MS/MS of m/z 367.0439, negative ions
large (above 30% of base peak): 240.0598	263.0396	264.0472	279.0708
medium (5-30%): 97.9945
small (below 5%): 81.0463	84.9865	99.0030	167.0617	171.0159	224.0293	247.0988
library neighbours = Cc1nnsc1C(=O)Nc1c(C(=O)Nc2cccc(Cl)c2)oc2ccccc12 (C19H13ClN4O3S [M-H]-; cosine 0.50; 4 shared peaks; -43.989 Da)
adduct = [M-H]-
formula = C16H12N6OS2
precursor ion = C16H11N6OS2-
fragments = 263.0396 C14H7N4S-; 240.0598 C13H10N3S-
rdbe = 14
smiles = Cn1ccnc1-c1sc(NC(=O)c2cnns2)nc1-c1ccccc1
instrument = Bruker timsTOF Pro 2
collision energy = 40 eV
ccs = 187.0
